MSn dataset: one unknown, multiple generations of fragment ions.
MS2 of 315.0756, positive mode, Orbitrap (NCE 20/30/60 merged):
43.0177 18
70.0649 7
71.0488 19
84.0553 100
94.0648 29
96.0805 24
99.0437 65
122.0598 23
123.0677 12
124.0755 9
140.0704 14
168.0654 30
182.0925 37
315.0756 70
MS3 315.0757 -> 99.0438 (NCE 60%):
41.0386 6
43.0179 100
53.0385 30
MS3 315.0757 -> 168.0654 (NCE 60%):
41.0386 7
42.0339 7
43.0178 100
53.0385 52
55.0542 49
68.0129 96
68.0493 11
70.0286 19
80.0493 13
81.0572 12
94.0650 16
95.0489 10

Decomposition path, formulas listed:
C11H15N4O5S+ -(C6H8N4O3S)-> C5H7O2+
C11H15N4O5S+ -(C3H5N3O2S)-> C8H10NO3+
Adduct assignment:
[M]+
What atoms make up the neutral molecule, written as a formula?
C11H15N4O5S+
Structure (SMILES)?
C[n+]1ccn(CC2(C)C(C(=O)O)N3C(=O)CC3S2(=O)=O)n1
